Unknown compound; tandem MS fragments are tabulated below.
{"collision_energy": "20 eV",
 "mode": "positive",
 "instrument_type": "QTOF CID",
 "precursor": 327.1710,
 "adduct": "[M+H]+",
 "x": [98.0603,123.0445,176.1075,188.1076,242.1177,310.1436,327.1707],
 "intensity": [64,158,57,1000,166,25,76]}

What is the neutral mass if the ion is [M+H]+? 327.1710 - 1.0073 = 326.1637 Da.
Candidate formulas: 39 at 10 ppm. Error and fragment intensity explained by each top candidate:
C12H22N8OS 0.0 ppm, 100%
C19H22N2O3 +2.1 ppm, 100%
C14H23ClN6O +4.7 ppm, 100%
C13H23N6O2P +5.3 ppm, 100%
C12H19FN8O2 +6.8 ppm, 100%
Tie-break: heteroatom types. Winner C19H22N2O3 (+2.1 ppm, RDBE 10); runner-up C12H22N8OS needs more element kinds.
Annotated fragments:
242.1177 C15H16NO2+, loss of C4H7NO
188.1076 C12H14NO+, loss of C7H9NO2
176.1075 C11H14NO+, loss of C8H9NO2
123.0445 C7H7O2+, loss of C12H16N2O
98.0603 C5H8NO+, loss of C14H15NO2
Portions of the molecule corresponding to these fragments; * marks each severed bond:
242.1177 *Cc1ccc(CNC(=O)c2ccoc2CC)cc1
188.1076 *Cc1ccc(CN2CCCC2=O)cc1
176.1075 *c1ccc(CN2CCCC2=O)cc1
123.0445 *C(=O)c1ccoc1CC
Identified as CCc1occc1C(=O)NCc1ccc(CN2CCCC2=O)cc1 (molecular formula C19H22N2O3).
